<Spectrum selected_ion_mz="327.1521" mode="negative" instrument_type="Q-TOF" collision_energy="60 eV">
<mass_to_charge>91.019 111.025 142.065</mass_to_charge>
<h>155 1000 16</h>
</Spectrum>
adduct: [M-H]-
candidate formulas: C10H23F2N6O2P (+1.7 ppm), C13H29ClN2O3S (+1.9 ppm), C19H21FN2O2 (+2.0 ppm), C11H25FN4O4S (+4.0 ppm), C11H26ClFN6S (-5.6 ppm); 42 CHNOPSFCl formulas within 10 ppm
formula: C19H21FN2O2
precursor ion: C19H20FN2O2-
fragments: 111.025 C6H4FO-, 91.019 C6H3O-
groups: alcohol; secondary amine; benzene ring; indole; aryl fluoride
smiles: c1cc(OCC(O)CNCCc2c[nH]c3ccccc23)ccc1F
